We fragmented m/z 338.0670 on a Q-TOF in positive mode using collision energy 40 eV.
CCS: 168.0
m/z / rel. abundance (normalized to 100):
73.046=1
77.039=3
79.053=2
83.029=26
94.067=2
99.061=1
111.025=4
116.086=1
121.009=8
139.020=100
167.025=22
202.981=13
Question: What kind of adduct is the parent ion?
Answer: [M+H]+
Question: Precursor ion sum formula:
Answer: C13H15F3NO4S+
Question: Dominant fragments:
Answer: 202.981 C7H4FO4S+, 83.029 C5H4F+
Question: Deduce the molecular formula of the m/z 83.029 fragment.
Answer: C5H4F+
Question: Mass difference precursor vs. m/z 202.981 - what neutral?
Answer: C6H11F2N
Question: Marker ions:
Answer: 77.039 = phenyl
Question: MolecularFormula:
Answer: C13H14F3NO4S
Question: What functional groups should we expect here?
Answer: carboxylic acid; sulfonamide; benzene ring; aryl fluoride
Question: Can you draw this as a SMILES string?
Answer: CC1(CC(F)F)CN(S(=O)(=O)c2ccc(C(=O)O)c(F)c2)C1
